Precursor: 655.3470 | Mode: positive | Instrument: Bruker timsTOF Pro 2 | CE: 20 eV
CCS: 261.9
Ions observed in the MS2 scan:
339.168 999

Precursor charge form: [2M+Na]+. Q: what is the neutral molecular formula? C18H24N2O3. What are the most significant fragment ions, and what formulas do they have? 339.168 C18H24N2NaO3+.
